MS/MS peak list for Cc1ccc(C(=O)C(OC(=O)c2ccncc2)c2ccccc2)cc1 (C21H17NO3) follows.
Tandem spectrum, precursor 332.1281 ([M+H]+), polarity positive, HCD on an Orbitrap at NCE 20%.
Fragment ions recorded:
m/z=124.039 | rel=49 | id=C6H6NO2+; m/z=181.101 | rel=6 | id=C14H13+; m/z=209.096 | rel=4 | id=C15H13O+; m/z=332.129 | rel=100 | id=C21H18NO3+
